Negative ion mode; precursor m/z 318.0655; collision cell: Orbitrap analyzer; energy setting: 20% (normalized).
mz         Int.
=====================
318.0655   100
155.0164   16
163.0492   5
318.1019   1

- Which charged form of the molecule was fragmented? [M-H]-
- What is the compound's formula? C13H13N5O3S
- Best-matching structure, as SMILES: O=c1cc(C)nc2nc(NS(=O)(=O)c3ccc(C)cc3)[nH]n12
